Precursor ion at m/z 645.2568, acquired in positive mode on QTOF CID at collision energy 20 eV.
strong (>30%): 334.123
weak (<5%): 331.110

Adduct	[2M+Na]+
Neutral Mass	311.1333
Formula	C16H19F2NO3
Precursor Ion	C32H38F4N2NaO6+
Rdbe	7
